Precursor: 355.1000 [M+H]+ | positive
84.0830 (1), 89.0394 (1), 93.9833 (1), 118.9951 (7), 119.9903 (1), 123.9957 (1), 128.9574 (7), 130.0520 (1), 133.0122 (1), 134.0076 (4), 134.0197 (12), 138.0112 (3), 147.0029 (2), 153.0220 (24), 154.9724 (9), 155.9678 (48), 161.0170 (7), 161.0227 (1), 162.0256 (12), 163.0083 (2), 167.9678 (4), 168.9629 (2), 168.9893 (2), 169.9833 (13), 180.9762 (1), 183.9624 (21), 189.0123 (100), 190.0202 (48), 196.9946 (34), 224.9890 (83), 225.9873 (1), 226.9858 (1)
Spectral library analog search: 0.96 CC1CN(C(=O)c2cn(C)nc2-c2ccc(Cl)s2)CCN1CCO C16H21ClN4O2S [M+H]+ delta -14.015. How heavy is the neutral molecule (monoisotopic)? 354.0917. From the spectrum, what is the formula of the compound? C15H19ClN4O2S. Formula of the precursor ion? C15H20ClN4O2S+. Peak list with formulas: 224.9890 C9H6ClN2OS+, 196.9946 C8H6ClN2S+, 189.0123 C9H5N2OS+, 167.9678 C7H3ClNS+, 161.0170 C8H5N2S+. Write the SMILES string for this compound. Cn1cc(C(=O)N2CCN(CCO)CC2)c(-c2ccc(Cl)s2)n1. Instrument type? Bruker timsTOF Pro 2. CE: 60 eV. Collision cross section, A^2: 180.2.
